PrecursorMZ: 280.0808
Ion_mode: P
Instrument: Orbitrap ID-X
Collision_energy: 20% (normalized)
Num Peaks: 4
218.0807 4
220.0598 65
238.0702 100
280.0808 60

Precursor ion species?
[M+H-H2O]+
neutral_monoisotopic_mass:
297.0842
Composition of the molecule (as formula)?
C12H16BNO5S
Formula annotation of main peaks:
238.0702 C10H13BNO3S+, 220.0598 C10H11BNO2S+, 218.0807 C11H13BNOS+
Detected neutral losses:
C2H4O2 (acetic acid) to 220.0598
Equivalents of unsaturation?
6
Structure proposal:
O=C(O)CC1CCC(NC(=O)Cc2cccs2)B(O)O1
Compound:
Vaborbactam
